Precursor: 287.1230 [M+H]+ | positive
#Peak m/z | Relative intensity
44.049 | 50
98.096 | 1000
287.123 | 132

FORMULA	C13H19FN2O2S
FRAGMENTS	98.096 C6H12N+; 44.049 C2H6N+
SMILES	S(=O)(=O)(c1cccc(F)c1)N(C)C1CCCNCC1
INSTRUMENT	Orbitrap ID-X
COLLISION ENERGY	NCE 20
